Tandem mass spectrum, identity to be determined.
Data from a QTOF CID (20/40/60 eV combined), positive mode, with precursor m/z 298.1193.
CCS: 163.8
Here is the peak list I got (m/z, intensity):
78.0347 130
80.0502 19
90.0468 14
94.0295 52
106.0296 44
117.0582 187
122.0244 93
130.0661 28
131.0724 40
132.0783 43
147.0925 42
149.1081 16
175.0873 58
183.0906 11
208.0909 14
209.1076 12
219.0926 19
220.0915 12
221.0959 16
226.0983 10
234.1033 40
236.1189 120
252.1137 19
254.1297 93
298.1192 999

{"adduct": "[M+H]+", "fragments": "254.1297 C15H16N3O+, 236.1189 C15H14N3+, 122.0244 C6H4NO2+, 117.0582 C8H7N+, 78.0347 C5H4N+", "formula": "C16H15N3O3", "groups": "carboxylic acid; amide; pyridine", "smiles": "Cc1ccnc(NC(=O)c2cccc(C(=O)O)n2)c1C1CC1"}
